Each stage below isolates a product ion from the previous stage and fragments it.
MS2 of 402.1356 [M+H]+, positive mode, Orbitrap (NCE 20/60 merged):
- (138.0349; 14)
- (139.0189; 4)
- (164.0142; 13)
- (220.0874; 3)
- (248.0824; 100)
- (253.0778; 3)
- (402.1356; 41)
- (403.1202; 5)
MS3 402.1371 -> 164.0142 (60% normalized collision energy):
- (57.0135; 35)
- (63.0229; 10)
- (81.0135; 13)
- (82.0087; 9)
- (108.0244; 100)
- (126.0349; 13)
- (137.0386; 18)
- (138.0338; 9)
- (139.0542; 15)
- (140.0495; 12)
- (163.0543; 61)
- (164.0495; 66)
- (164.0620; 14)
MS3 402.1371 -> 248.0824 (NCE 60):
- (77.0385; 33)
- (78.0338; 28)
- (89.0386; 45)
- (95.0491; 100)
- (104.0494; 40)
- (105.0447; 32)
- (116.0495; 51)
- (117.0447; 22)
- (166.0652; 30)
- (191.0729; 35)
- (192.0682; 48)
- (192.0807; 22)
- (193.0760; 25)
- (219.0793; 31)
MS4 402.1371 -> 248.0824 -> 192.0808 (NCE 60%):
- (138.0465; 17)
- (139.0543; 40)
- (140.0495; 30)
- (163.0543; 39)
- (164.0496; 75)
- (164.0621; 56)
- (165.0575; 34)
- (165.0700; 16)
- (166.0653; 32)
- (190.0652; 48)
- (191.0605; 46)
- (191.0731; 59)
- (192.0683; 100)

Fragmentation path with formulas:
C22H17FN5O2+ -(C14H14N4)-> C8H3FNO2+
C22H17FN5O2+ -(C7H7FN2O)-> C15H10N3O+ -(CN2O)-> C14H10N+
Formula: C22H16FN5O2
Smiles: NC(=O)c1cc(NC(=O)c2cn(-c3ccccc3)nc2-c2ccncc2)ccc1F
